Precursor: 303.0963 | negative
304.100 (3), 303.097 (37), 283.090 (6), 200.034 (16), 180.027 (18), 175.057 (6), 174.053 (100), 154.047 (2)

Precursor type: [M-H]-
What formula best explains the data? C13H15F3N2O3
Label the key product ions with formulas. 200.034 C9H5F3NO-; 180.027 C9H4F2NO-; 174.053 C8H7F3N-
Suggested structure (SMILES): CN(CCO)C(=O)C(=O)Nc1cccc(CC(F)(F)F)c1
Instrument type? Bruker timsTOF Pro 2
Collision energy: 20 eV
CCS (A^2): 167.9
